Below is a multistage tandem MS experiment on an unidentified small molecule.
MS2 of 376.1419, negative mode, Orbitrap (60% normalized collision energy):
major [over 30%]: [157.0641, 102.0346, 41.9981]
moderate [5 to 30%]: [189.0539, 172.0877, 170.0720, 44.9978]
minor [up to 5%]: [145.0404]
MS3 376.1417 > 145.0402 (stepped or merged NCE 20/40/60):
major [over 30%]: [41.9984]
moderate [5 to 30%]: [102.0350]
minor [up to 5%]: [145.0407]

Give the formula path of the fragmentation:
C20H18N5O3- -(C12H13N3O2)-> C8H5N2O-
Adduct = [M+HCOO]-
Formula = C19H17N5O
Smiles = Cn1c(CCNC(=O)c2cccc(C#N)c2)nnc1-c1ccccc1
